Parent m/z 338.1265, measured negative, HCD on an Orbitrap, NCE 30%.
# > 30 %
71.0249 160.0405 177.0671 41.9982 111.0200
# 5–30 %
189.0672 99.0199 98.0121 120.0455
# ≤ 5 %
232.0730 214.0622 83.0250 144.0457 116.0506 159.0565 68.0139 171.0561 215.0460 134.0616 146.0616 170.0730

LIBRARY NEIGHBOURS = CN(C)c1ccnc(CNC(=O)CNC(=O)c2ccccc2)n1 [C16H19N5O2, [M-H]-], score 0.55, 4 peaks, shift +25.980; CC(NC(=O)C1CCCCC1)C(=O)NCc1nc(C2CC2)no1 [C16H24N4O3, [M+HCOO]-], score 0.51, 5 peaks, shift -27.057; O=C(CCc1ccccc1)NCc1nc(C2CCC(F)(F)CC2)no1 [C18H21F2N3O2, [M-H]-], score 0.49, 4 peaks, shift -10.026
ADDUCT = [M-H]-
NEUTRAL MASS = 339.1331
FORMULA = C17H17N5O3
SMILES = Cn1cccc1-c1noc(CNC(=O)CNC(=O)c2ccccc2)n1
